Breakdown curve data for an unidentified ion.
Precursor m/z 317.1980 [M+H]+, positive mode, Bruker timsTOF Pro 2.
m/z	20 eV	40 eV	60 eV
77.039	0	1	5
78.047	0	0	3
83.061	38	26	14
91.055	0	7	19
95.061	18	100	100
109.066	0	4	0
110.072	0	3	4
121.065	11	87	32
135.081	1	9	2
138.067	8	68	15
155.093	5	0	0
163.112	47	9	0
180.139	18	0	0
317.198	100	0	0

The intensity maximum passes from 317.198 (C17H25N4O2+) at low energy to 95.061 (C5H7N2+) at high energy.
Fragments: 180.139 C11H18NO+, 163.112 C11H15O+, 138.067 C6H8N3O+, 95.061 C5H7N2+, 91.055 C7H7+, 83.061 C4H7N2+
Formula: C17H24N4O2
Smiles: COc1cccc(C(C)(C)CNC(=O)NCc2ccnn2C)c1
Name: 1-[2-(3-methoxyphenyl)-2-methylpropyl]-3-[(1-methyl-1H-pyrazol-5-yl)methyl]urea
